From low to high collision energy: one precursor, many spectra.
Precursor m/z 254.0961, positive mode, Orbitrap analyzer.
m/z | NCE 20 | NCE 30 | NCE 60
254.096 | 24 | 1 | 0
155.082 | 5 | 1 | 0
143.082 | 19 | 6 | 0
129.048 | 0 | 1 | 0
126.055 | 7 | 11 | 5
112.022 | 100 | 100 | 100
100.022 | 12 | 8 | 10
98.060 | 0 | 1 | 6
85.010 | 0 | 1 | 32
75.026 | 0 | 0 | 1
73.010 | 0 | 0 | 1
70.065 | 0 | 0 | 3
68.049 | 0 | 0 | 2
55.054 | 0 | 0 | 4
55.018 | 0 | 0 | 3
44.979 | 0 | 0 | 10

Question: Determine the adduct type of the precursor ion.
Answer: [M+H]+
Question: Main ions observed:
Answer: 143.082 C6H11N2O2+; 126.055 C6H8NO2+; 112.022 C5H6NS+; 100.022 C4H6NS+
Question: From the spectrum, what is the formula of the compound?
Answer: C11H15N3O2S
Question: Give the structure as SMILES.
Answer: Cc1ncsc1CNC(=O)C1CCNC(=O)C1
